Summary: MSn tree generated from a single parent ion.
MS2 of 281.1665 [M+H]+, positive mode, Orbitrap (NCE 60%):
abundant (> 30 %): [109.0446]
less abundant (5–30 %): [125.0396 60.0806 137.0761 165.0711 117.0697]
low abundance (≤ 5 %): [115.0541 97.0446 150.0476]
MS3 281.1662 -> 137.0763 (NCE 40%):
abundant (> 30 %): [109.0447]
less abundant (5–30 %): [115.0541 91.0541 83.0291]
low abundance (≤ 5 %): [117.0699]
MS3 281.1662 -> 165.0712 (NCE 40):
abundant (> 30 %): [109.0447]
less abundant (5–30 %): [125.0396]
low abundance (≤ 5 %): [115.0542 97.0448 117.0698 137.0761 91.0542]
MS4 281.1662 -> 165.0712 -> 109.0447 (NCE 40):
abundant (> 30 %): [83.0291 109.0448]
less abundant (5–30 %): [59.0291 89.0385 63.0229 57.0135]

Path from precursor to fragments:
C15H22FN2O2+ -(C6H12N2O2)-> C9H10F+
C15H22FN2O2+ -(C5H12N2O)-> C10H10FO+ -(C3H4O)-> C7H6F+
formula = C15H21FN2O2
smiles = CC(C)NC(=O)CNC1CCCOc2ccc(F)cc21
